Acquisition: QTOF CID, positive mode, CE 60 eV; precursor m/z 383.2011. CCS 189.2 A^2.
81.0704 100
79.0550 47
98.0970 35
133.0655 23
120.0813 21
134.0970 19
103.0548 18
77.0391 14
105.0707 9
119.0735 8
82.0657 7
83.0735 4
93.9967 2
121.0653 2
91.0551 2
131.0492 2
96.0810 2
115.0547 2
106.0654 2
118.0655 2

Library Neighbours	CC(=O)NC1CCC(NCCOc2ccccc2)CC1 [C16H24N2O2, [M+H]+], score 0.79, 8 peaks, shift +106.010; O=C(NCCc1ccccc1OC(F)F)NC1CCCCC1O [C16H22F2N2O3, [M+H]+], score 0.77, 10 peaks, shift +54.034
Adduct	[M+H]+
Formula	C19H30N2O4S
Fragments	134.0970 C9H12N+, 133.0655 C9H9O+, 120.0813 C8H10N+, 103.0548 C8H7+, 98.0970 C6H12N+, 81.0704 C6H9+, 79.0550 C6H7+, 77.0391 C6H5+
Smiles	CNS(=O)(=O)c1ccc(CCC(=O)NC2CC(OC(C)C)C2(C)C)cc1
